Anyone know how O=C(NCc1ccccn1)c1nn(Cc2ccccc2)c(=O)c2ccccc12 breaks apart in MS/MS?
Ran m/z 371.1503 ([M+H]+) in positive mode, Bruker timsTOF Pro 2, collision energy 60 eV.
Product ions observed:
180.082	3
178.078	8
167.074	2
130.029	28	C8H4NO+
102.034	17
92.050	10	C6H6N+
91.054	100	C7H7+
65.039	4
Collision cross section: 191.6
